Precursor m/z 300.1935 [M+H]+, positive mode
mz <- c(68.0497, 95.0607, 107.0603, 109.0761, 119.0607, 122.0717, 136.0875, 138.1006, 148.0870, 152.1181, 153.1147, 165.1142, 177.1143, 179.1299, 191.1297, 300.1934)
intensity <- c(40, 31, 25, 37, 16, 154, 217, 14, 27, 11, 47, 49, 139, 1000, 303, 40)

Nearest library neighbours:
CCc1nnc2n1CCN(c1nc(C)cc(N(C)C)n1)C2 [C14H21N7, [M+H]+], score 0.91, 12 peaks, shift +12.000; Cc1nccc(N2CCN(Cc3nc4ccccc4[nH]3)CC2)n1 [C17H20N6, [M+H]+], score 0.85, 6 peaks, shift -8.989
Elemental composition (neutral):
C15H21N7
Annotate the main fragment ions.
191.1297 C10H15N4+; 179.1299 C9H15N4+; 136.0875 C7H10N3+
Report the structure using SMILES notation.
Cc1cc(N(C)C)nc(N2CCn3c(nnc3C3CC3)C2)n1
Instrument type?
Bruker timsTOF Pro 2
Collision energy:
40 eV
CCS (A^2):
174.6
